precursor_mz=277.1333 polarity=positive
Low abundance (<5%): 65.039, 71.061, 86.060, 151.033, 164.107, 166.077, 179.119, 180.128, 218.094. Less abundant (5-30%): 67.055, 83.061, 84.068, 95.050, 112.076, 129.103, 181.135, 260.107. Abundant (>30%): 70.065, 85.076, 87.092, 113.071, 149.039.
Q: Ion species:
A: [M+H]+
Q: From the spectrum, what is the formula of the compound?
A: C10H20N4O3S
Q: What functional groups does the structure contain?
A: amide, primary amine, sulfonamide, piperazine
Q: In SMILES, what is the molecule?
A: NC1(CC(=O)N2CCN(S(N)(=O)=O)CC2)CCC1
Q: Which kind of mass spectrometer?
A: Bruker timsTOF Pro 2
Q: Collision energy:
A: 40 eV
Q: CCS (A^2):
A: 156.6
